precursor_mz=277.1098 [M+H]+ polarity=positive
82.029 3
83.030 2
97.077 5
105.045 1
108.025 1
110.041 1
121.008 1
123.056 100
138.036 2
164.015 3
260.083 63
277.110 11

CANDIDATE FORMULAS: C13H13FN4O2 (+1.0 ppm), C15H17ClN2O (-1.5 ppm), C16H12N4O (+5.1 ppm), C13H22ClO2P (-7.5 ppm), C8H19F2N2O4P (-9.2 ppm); 29 CHNOPSFCl formulas within 10 ppm
FORMULA: C13H13FN4O2
PRECURSOR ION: C13H14FN4O2+
FRAGMENTS: 260.083 C13H11FN3O2+, 164.015 C8H3FNO2+, 97.077 C5H9N2+
SMILES: Cc1c(C(=O)Nc2ccc(F)c(C(N)=O)c2)cnn1C
NAME: N-(3-carbamoyl-4-fluorophenyl)-1,5-dimethyl-1H-pyrazole-4-carboxamide
INSTRUMENT: Bruker timsTOF Pro 2
COLLISION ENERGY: 20/40/60 eV combined
CCS: 158.6
